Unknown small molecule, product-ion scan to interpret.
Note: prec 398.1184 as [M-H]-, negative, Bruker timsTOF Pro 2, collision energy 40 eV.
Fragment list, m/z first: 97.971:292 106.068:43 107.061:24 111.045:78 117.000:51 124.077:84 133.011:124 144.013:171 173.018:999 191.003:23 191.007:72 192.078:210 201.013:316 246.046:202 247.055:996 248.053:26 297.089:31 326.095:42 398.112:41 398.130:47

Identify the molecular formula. C20H21N3O4S
Molecular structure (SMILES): c1(C(C)C)onc(C)c1C(=O)Nc1nc(-c2ccccc2)c(C(=O)OCC)s1
